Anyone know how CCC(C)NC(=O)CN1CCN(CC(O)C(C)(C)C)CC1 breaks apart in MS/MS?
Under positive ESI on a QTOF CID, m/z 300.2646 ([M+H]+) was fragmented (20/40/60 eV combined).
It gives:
Small, up to 5%: [70.066, 86.061, 100.076, 111.092, 113.108, 124.100, 125.108, 212.177]
Medium, 5 to 30%: [97.077, 98.084, 143.118, 199.181]
Large, over 30%: [300.266]
